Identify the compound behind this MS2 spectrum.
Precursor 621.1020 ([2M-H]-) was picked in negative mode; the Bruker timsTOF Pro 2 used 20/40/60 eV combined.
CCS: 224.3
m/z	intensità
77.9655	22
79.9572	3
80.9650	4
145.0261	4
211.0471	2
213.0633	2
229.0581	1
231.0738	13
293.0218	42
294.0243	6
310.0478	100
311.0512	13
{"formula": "C10H12F3N3O3S", "groups": "amide, sulfonamide, benzene ring, trifluoromethyl", "smiles": "c1(C(=O)NCCNS(N)(=O)=O)ccc(C(F)(F)F)cc1"}
